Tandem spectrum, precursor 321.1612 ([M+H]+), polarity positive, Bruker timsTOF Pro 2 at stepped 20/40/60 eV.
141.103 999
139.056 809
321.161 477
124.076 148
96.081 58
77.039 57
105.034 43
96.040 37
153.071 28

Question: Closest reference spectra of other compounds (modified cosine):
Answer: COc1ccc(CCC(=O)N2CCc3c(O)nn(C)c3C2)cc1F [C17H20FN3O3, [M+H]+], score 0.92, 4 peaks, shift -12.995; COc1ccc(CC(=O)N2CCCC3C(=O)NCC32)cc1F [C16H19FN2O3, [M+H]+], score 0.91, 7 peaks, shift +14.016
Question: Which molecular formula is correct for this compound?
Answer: C17H21FN2O3
Question: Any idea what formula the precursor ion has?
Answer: C17H22FN2O3+
Question: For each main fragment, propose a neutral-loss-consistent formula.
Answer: 141.103 C7H13N2O+; 139.056 C8H8FO+; 124.076 C7H10NO+
Question: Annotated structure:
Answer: COc1ccc(CCC(=O)N2CCCC3C(=O)NCC32)cc1F
